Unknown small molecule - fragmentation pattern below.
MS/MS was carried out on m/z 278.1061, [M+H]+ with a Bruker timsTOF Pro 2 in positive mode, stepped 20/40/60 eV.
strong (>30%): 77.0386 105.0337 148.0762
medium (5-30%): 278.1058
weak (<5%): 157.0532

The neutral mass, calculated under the [M+H]+ assumption, is 278.1061 - 1.0073 = 277.0988 Da.
Neutral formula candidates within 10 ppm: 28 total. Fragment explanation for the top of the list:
C9H13F2N5O3 +0.6 ppm, 100%
C14H16ClN3O +2.3 ppm, 100%
C15H11N5O +8.9 ppm, 100%
Fragment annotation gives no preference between C14H16ClN3O and C15H11N5O; C14H16ClN3O is the formula (+2.3 ppm, RDBE 8).
Annotated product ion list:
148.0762 C9H10NO+, loss of C5H7ClN2
105.0337 C7H5O+, loss of C7H12ClN3; benzoyl
77.0386 C6H5+, loss of C8H12ClN3O; phenyl
Our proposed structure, Cc1nn(CCNC(=O)c2ccccc2)c(C)c1Cl, matches the formula C14H16ClN3O.
